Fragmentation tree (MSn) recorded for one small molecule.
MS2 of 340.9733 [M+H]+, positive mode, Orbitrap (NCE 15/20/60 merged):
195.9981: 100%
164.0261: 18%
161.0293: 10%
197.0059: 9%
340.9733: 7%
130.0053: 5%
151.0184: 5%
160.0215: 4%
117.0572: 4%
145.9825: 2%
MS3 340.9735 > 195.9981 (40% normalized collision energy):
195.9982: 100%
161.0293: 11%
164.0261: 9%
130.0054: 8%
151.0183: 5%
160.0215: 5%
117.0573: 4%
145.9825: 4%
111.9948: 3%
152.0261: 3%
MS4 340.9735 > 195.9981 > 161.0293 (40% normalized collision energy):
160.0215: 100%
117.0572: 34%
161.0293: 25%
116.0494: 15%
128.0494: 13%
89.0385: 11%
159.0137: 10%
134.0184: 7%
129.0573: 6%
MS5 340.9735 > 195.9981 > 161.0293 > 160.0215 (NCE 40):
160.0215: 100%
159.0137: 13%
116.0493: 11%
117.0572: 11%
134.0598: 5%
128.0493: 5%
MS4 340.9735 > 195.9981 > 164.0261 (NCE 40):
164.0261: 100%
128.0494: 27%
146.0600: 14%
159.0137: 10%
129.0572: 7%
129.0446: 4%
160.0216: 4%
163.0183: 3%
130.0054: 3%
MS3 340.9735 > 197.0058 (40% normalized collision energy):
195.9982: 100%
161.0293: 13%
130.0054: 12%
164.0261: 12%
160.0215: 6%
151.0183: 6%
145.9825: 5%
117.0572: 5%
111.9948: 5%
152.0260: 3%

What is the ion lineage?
C14H11Cl2N2S2+ -(C5H4ClNS)-> C9H7ClNS+ -(Cl)-> C9H7NS+ -(H)-> C9H6NS+
C14H11Cl2N2S2+ -(C5H4ClNS)-> C9H7ClNS+ -(S)-> C9H7ClN+
C14H11Cl2N2S2+ -(C5H3ClNS)-> C9H8ClNS+
Question: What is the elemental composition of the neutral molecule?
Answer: C14H10Cl2N2S2
Question: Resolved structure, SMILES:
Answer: Clc1ccc(SCC#CCSc2ccc(Cl)cn2)nc1
